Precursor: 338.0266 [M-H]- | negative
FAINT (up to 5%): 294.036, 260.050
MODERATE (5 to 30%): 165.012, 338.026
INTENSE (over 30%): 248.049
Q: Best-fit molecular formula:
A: C15H14ClNO4S
Q: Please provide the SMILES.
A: Cc1c(C(=O)NC2(C(=O)O)CCSC2)oc2ccc(Cl)cc12
Q: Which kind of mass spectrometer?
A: Bruker timsTOF Pro 2
Q: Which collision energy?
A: 20 eV
Q: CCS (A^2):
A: 182.5
